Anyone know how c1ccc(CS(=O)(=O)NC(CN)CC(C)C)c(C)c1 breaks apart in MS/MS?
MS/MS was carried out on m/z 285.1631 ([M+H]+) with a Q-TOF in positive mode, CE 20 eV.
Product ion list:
Ion m/z	abundance
285.164	6
221.202	12
204.176	27
134.097	4
105.070	100
100.112	2
CCS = 167.1
